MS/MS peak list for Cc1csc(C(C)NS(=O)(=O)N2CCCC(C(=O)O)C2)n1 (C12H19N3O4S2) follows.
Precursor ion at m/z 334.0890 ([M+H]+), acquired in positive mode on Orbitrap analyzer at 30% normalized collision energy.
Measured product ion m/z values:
+++, over 30%: m/z 130.086	126.037	205.010
++, 5 to 30%: m/z 112.075
